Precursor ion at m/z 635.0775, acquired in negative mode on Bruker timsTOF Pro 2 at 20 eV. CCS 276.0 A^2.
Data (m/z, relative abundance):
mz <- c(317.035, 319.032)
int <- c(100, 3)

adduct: [2M-H]-
formula: C13H10N4O4S
